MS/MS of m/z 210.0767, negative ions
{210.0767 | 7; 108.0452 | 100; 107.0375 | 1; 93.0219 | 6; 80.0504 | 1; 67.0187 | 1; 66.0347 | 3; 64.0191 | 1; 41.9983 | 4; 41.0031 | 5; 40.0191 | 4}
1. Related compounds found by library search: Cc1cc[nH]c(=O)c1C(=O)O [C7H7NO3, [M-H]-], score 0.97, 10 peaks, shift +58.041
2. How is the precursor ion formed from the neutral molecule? [M-H]-
3. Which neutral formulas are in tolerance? C8H15F2NOS (-1.3 ppm), C5H14ClN5O2 (+1.8 ppm), C10H13NO4 (-2.3 ppm), C11H14FNS (+4.2 ppm)
4. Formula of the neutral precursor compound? C10H13NO4
5. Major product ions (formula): 108.0452 C6H6NO-, 93.0219 C5H3NO-, 41.0031 C2HO-
6. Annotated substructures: carboxylic acid; alcohol; pyridine
7. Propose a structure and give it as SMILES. Cc1ccn(CC(C)(O)C(=O)O)c(=O)c1
8. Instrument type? Orbitrap ID-X, MSn scans merged into one pseudo-MS2
9. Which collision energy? merged NCE 20/30/40/60
